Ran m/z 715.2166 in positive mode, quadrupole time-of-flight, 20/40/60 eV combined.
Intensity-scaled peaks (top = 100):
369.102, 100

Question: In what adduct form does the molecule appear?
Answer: [2M+Na]+
Question: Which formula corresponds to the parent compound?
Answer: C18H16F2N2O3
